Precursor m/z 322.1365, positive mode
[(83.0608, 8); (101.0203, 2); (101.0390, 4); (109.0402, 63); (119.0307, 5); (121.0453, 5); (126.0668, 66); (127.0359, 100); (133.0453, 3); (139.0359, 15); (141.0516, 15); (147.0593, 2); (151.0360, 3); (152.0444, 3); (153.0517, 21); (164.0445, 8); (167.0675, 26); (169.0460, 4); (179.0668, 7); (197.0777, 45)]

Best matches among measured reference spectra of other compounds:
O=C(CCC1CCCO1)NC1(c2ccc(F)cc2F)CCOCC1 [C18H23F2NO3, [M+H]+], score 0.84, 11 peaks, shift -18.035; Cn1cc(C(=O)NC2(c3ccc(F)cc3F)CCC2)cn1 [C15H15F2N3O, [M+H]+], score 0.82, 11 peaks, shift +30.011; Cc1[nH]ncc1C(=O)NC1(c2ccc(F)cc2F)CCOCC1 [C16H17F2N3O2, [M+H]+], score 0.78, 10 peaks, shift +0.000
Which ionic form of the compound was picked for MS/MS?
[M+H]+
Based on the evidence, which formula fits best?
C16H17F2N3O2
Major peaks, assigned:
197.0777 C11H11F2O+, 167.0675 C10H9F2+, 127.0359 C7H5F2+, 126.0668 C5H8N3O+, 109.0402 C5H5N2O+
From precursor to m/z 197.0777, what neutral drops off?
C5H7N3O
Inferred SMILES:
Cn1cc(C(=O)NC2(c3ccc(F)cc3F)CCOCC2)cn1
MS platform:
Bruker timsTOF Pro 2
CE:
20/40/60 eV combined
CCS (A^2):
241.6
